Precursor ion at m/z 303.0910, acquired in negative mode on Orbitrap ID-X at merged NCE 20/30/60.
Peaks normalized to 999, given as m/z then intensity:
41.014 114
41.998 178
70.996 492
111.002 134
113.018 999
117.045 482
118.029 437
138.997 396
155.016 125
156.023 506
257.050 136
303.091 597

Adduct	[M-H]-
Precursor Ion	C14H15N4O2S-
Fragments	156.023 C5H6N3OS-, 138.997 C5H3N2OS-, 118.029 C7H4NO-, 117.045 C7H5N2-, 113.018 C4H5N2S-
Formula	C14H16N4O2S
Groups	amide; aniline nitrogen; benzene ring; thiazole
Smiles	CCOc1ccccc1C=NNC(=O)c1sc(N)nc1C
